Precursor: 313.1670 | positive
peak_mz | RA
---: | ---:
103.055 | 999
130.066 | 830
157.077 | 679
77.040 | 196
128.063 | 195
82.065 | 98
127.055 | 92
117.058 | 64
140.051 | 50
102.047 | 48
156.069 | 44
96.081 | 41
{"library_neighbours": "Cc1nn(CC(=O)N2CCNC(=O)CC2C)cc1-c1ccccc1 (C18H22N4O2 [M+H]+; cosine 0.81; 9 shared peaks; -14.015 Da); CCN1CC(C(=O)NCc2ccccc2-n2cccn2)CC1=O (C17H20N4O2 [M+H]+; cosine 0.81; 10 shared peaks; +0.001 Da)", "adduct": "[M+H]+", "candidate_formulas": "C8H22FN8O2P (+3.2 ppm), C17H20N4O2 (+3.5 ppm), C12H20F4N4O (+7.7 ppm); 31 CHNOPSFCl formulas within 10 ppm", "formula": "C17H20N4O2", "precursor_ion": "C17H21N4O2+", "fragments": "157.077 C10H9N2+, 82.065 C5H8N+, 77.040 C6H5+", "smiles": "NC(=O)C1CCN(C(=O)Cn2cc(-c3ccccc3)cn2)CC1", "name": "1-[2-(4-phenyl-1H-pyrazol-1-yl)acetyl]piperidine-4-carboxamide", "instrument": "Bruker timsTOF Pro 2", "collision_energy": "60 eV", "ccs": "175.4"}
